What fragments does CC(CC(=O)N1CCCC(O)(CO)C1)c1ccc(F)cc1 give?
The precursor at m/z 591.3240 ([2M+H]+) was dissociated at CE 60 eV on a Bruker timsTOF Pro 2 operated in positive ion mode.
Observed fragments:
96.0797 = 66; 97.0674 = 17; 114.0920 = 100; 132.1029 = 12
